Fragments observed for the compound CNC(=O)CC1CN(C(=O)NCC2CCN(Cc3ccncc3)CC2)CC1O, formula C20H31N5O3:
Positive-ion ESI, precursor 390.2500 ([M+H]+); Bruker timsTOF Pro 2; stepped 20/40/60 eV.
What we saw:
Abundant [over 30%]: [159.113 [C7H15N2O2+] 232.145 [C13H18N3O+]]
Less abundant [5 to 30%]: [92.050 [C6H6N+] 189.139 [C12H17N2+] 223.136 390.251 [C20H32N5O3+]]
Low abundance [up to 5%]: [96.082 [C6H10N+] 110.061 [C6H8NO+] 128.071 [C6H10NO2+] 135.093 [C8H11N2+] 139.087 [C7H11N2O+] 185.092 [C8H13N2O3+]]
Ion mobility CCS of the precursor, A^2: 192.9
